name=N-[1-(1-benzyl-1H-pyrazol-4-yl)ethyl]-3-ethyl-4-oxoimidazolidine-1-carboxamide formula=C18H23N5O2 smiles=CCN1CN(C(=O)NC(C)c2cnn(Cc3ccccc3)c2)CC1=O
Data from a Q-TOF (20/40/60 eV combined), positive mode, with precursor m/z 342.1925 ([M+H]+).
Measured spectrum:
Peak m/z|I(rel)
65.039|2
91.055|100
95.061|3
115.087|9
159.092|6
185.108|12
205.134|2
228.114|8
342.193|21
CCS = 193.6
